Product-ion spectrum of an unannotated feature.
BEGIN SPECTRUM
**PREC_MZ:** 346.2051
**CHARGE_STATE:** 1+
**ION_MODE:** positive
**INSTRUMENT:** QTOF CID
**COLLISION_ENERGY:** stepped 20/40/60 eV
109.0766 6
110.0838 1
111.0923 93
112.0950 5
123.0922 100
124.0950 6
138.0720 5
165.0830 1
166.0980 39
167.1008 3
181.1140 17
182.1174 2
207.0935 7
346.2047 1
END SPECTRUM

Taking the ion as [M+H]+, the neutral mass is 346.2051 - 1.0073 = 345.1978 Da.
Taking C18H24FN5O from the 26 candidates at 10 ppm (+3.9 ppm error, RDBE 9).
Diagnostic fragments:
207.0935 C11H12FN2O+, loss of C7H13N3
181.1140 C10H14FN2+, loss of C8H11N3O
166.0980 C8H12N3O+, loss of C10H13FN2
123.0922 C7H11N2+, loss of C11H14FN3O
111.0923 C6H11N2+, loss of C12H14FN3O
Confirmed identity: 4-(2-fluorophenyl)-N-[(1,3,5-trimethyl-1H-pyrazol-4-yl)methyl]piperazine-1-carboxamide, C18H24FN5O, Cc1nn(C)c(C)c1CNC(=O)N1CCN(c2ccccc2F)CC1
